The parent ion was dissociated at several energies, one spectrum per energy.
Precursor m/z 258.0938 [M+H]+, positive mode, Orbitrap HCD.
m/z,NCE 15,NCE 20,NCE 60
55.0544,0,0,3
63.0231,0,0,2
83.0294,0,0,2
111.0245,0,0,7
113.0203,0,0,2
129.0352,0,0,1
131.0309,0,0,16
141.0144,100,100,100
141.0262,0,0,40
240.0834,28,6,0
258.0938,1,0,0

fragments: 240.0834 C12H12F2NO2+, 141.0144 C7H3F2O+
formula: C12H13F2NO3
smiles: O=C(O)CCCCNC(=O)c1cc(F)ccc1F
